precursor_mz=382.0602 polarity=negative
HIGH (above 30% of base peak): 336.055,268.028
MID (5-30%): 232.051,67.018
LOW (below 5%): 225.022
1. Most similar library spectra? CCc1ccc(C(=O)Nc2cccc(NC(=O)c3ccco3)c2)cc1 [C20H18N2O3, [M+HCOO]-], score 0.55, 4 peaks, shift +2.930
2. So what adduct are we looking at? [M+HCOO]-
3. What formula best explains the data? C18H12ClN3O2
4. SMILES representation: O=C(Nc1ccc(Cl)c(-c2nc3ccccc3[nH]2)c1)c1ccco1
5. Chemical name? N-[3-(1H-benzimidazol-2-yl)-4-chlorophenyl]-2-furamide
6. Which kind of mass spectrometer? Orbitrap ID-X, MSn scans merged into one pseudo-MS2
7. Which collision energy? stepped or merged NCE 15/20/40/60
